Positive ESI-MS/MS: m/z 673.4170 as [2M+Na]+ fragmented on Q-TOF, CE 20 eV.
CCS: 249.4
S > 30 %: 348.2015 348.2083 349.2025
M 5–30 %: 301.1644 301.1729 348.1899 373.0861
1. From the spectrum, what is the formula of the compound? C20H27N3O
